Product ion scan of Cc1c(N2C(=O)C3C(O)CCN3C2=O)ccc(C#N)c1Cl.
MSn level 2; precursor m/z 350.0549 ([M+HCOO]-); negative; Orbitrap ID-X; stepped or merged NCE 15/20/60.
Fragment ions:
[41.9983,253]
[44.9980,733]
[51.0237,32]
[66.0346,162]
[129.0456,32]
[156.0566,33]
[165.0223,124]
[175.0066,24]
[191.0014,126]
[248.0224,999]
[260.0587,185]
[286.0379,794]
[304.0484,360]
